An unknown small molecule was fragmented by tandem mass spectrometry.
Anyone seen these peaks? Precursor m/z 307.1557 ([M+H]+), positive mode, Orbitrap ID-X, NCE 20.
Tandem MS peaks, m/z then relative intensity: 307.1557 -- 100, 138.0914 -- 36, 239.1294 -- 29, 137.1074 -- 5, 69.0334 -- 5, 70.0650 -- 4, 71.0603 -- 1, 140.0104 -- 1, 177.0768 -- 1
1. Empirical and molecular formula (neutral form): C18H18N4O
2. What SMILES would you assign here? N#Cc1cnc2ccccc2c1N1CCN(C(=O)C2CC2)CC1
